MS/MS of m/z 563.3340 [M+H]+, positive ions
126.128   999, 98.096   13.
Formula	C31H42N6O4
Class	Diazinanes / Piperazines
Smiles	c1cc(OC(C)C)ccc1NC(=O)N1CCN(c2ncnc3cc(OCCCN4CCCCC4)c(OC)cc23)CC1
Name	Tandutinib
Instrument	Orbitrap ID-X
Collision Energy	30% (normalized)
